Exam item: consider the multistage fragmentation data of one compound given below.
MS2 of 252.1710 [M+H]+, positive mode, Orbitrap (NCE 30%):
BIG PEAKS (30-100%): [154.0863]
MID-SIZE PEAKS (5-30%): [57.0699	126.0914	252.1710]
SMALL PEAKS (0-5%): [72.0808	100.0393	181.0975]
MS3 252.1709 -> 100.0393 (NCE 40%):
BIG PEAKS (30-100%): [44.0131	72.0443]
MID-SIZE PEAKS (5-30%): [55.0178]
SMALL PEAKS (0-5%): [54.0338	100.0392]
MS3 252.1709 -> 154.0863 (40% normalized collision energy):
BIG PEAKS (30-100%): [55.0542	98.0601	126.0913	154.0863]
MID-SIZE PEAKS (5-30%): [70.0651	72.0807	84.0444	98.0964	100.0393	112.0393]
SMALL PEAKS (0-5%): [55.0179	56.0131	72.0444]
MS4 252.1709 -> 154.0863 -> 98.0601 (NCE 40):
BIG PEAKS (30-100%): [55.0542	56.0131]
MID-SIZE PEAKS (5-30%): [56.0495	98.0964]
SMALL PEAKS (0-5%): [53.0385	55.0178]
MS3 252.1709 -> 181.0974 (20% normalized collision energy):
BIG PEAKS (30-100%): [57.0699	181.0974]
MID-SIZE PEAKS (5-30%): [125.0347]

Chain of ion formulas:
C13H22N3O2+ -(C4H9N)-> C9H13N2O2+
Which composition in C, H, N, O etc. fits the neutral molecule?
C13H21N3O2
Predicted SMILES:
CC(C)(C)c1noc(CCC(=O)N2CCCC2)n1
